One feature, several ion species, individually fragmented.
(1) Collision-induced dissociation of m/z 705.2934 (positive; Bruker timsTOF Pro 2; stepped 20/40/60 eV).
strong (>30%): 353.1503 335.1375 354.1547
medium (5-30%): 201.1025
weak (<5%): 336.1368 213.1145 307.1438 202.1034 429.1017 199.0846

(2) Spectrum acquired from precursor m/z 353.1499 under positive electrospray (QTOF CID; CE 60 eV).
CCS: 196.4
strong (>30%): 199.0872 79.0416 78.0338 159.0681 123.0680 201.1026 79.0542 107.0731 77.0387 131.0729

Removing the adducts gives 352.1431 from 705.2934 as [2M+H]+; 352.1426 from 353.1499 as [M+H]+.
formula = C20H20N2O4
fragments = from the [M+H]+ precursor, 199.0872 C12H11N2O+; 159.0681 C10H9NO+; 123.0680 C7H9NO+; 79.0416 C5H5N+; 78.0338 C5H4N+
smiles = Cc1cc(NC(=O)C2CC=CCC2C(=O)O)ccc1Oc1cccnc1
